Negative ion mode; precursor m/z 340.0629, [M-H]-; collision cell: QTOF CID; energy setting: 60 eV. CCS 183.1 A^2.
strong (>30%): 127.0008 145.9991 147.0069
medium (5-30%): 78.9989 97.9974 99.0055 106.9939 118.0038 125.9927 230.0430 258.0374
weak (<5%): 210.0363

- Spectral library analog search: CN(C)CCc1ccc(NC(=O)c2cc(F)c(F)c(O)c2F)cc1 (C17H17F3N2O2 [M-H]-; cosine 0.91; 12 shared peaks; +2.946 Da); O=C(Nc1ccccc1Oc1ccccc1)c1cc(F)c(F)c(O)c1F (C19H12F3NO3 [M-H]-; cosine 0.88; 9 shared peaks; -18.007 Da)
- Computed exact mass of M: 341.0697
- Which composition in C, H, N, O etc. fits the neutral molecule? C16H14F3NO2S
- Composition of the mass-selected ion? C16H13F3NO2S-
- What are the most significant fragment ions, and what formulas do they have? 258.0374 C14H6F2NO2-, 147.0069 C6H2F3O-, 145.9991 C6HF3O-, 118.0038 C5HF3-, 99.0055 C5HF2-, 97.9974 C5F2-
- Structure, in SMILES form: CSCCc1ccc(NC(=O)c2cc(F)c(F)c(O)c2F)cc1
- So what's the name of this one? 2,4,5-trifluoro-3-hydroxy-N-{4-[2-(methylsulfanyl)ethyl]phenyl}benzamide
